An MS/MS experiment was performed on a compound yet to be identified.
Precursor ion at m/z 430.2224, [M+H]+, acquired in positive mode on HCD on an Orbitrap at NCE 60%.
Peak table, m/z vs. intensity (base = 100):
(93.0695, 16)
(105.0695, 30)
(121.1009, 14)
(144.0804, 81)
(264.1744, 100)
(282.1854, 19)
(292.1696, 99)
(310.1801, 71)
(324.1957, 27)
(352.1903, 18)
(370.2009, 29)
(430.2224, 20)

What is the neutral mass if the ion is [M+H]+? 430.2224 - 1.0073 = 429.2151 Da.
formula_candidates=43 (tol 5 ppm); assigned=C24H31NO6; error=0.0 ppm; rdbe=10
Fragment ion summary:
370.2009 C22H28NO4+, loss of acetic acid (C2H4O2)
352.1903 C22H26NO3+, loss of C2H6O3
324.1957 C21H26NO2+, loss of C3H6O4
310.1801 C20H24NO2+, loss of C4H8O4
292.1696 C20H22NO+, loss of C4H10O5
282.1854 C19H24NO+, loss of C5H8O5
264.1744 C19H22N+, loss of C5H10O6
93.0695 C7H9+, loss of C17H23NO6
Predicted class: Prenol lipids
Assigned: Guan-fu base A / C24H31NO6 / C=C1CC23CC4C5C6(C)CC(OC(C)=O)CC57C2C(O)C1C(OC(C)=O)C3(O)C7N4C6
